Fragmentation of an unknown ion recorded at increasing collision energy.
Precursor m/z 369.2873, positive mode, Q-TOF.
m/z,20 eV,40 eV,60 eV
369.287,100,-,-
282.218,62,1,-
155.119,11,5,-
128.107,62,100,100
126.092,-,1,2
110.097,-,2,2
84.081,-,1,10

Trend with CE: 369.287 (C19H37N4O3+) dominant early, 128.107 (C7H14NO+) dominant late.
Q: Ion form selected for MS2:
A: [M+H]+
Q: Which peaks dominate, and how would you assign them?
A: 282.218 C15H28N3O2+, 155.119 C8H15N2O+, 128.107 C7H14NO+, 84.081 C5H10N+
Q: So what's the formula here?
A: C19H36N4O3
Q: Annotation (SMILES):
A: C(=O)(NCC1(N2CCOCC2)CCN(C)CC1)C(C)(C)N1CCOCC1
